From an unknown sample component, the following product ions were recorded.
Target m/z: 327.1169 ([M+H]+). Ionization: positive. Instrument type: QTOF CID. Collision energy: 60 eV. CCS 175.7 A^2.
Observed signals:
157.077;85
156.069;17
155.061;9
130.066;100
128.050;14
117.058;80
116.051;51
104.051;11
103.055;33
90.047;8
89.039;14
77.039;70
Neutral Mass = 326.1089
Precursor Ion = C18H19N2O2S+
Fragments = 157.077 C10H9N2+; 156.069 C10H8N2+; 128.050 C9H6N+; 103.055 C8H7+; 77.039 C6H5+
Diagnostic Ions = 77.039 = phenyl
Formula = C18H18N2O2S
Rdbe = 11
Groups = benzene ring; pyrazole
Smiles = O=S(=O)(CCc1ccccc1)Cc1ccn(-c2ccccc2)n1
